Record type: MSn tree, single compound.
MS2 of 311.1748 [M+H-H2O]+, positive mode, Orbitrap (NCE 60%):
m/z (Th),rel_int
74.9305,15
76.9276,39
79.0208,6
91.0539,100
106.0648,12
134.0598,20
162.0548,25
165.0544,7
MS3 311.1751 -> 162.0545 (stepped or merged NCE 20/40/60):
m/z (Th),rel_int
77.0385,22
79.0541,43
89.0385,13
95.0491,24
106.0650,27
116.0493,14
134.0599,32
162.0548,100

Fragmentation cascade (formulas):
C19H23N2O2+ -(C10H15N)-> C9H8NO2+
1. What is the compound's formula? C19H24N2O3
2. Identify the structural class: Benzoic acids and derivatives
3. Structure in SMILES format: CC(CCc1ccccc1)NCC(O)c1ccc(O)c(C(N)=O)c1
4. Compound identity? labetalol
